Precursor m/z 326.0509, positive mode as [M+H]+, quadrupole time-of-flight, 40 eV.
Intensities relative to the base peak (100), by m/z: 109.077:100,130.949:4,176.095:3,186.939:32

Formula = C13H16BrN3O2
Smiles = Cc1cc(C(=O)N(C)Cc2cnn(C)c2C)oc1Br
